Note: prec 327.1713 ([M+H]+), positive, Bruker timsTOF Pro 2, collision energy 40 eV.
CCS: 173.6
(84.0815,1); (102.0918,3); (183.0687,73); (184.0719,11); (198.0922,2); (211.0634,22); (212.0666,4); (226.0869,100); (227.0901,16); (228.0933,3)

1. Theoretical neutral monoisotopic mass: 326.1630
2. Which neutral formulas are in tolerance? C10H24FN6O3P (+2.7 ppm), C19H22N2O3 (+3.0 ppm), C24H22O (-9.3 ppm); 39 CHNOPSFCl formulas within 10 ppm
3. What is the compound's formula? C19H22N2O3
4. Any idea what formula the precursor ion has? C19H23N2O3+
5. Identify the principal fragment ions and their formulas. 226.0869 C14H12NO2+, 211.0634 C13H9NO2+, 183.0687 C12H9NO+
6. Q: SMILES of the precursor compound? C1CC(O)CCN1C(=O)c1ccccc1Nc1cccc(OC)c1
